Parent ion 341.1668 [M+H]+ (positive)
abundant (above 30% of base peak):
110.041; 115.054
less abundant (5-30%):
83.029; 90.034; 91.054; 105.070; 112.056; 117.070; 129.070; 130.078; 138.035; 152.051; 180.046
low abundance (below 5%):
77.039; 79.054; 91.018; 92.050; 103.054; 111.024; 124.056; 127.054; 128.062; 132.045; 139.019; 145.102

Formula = C20H21FN2O2
Fragments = 180.046 C9H7FNO2+, 138.035 C7H5FNO+, 117.070 C9H9+, 115.054 C9H7+, 110.041 C6H5FN+, 105.070 C8H9+, 91.054 C7H7+, 90.034 C6H4N+
Rdbe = 11
Smiles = C(NC(=O)c1ccc(F)c(NC(C)=O)c1)C1(c2ccccc2C)CC1
Instrument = Bruker timsTOF Pro 2
Collision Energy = 60 eV
Ccs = 182.9
